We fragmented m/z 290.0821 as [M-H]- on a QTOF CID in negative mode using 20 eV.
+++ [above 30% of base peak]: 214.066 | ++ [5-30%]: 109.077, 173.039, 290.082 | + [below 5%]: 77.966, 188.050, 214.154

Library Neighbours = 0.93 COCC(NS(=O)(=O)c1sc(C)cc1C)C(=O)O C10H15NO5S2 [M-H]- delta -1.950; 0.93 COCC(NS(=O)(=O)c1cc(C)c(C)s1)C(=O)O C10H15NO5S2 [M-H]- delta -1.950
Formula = C10H17N3O5S
Rdbe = 4
Smiles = COCC(NS(=O)(=O)c1cnn(C(C)C)c1)C(=O)O
